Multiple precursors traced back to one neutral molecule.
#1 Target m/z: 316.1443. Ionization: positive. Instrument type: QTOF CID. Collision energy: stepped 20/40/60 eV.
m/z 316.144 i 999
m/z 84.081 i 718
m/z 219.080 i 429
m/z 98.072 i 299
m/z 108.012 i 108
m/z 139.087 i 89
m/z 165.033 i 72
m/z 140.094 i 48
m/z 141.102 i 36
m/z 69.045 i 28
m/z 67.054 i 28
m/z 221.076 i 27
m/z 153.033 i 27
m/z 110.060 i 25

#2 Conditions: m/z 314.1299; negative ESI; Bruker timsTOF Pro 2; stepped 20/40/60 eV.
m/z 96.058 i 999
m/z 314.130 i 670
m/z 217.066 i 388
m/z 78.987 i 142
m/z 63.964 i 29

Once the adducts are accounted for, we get 315.1370 from 316.1443 as [M+H]+, 315.1372 from 314.1299 as [M-H]-.
{"formula": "C12H21N5O3S", "fragments": "from the [M+H]+ precursor, 219.080 C8H15N2O3S+, 139.087 C7H11N2O+, 108.012 C2H6NO2S+, 98.072 C4H8N3+, 84.081 C5H10N+", "smiles": "Cc1nc(C)n(C2CCCN(C(=O)CNS(C)(=O)=O)C2)n1"}
